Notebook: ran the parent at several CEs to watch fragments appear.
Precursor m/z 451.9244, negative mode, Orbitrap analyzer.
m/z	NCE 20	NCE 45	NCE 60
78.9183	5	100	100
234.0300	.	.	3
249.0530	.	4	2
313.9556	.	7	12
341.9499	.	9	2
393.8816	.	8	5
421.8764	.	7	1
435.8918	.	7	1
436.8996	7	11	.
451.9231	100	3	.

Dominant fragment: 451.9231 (C16H12Br2N3O3-) at low energy, 78.9183 (Br-) at high energy.
Question: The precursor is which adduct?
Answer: [M-H]-
Question: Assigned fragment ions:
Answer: 436.8996 C15H9Br2N3O3-; 78.9183 Br-
Question: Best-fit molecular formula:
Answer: C16H13Br2N3O3
Question: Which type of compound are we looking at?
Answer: Diazanaphthalenes / Benzodiazines
Question: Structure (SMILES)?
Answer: c1(OC)cc2c(Nc3cc(Br)c(O)c(Br)c3)ncnc2cc1OC
Question: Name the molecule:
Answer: WHI-P97
